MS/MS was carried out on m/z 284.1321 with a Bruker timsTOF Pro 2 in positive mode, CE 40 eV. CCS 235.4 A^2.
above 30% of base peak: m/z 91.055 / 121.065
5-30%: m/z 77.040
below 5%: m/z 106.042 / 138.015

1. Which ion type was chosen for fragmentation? [M+H]+
2. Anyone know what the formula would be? C14H21NO3S
3. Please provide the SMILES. CCCNC(=O)C(C)S(=O)Cc1cccc(OC)c1
